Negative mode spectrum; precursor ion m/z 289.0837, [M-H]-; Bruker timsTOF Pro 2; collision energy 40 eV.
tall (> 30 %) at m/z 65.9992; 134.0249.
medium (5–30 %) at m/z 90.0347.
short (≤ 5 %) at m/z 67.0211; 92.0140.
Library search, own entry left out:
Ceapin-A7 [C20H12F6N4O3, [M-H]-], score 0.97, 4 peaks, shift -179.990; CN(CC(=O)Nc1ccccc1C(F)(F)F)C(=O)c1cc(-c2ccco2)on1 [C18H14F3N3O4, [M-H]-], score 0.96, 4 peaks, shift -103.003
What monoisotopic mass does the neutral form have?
290.0903
What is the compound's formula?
C14H14N2O5
Proposed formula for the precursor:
C14H13N2O5-
Candidate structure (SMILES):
O=C(O)C1CCCN(C(=O)c2cc(-c3ccco3)on2)C1
